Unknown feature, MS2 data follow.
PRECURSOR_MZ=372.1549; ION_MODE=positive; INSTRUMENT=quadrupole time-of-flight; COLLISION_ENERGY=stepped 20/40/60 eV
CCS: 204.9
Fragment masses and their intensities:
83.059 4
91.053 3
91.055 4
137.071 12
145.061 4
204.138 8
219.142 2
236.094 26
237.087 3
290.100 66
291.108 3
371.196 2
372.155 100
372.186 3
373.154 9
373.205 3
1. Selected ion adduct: [M+Na]+
2. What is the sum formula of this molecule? C18H19N7O
3. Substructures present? pyridine, pyrazole
4. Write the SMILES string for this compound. Cc1cnn(CCc2nc(-c3ccc(-n4nc(C)cc4C)nc3)no2)c1
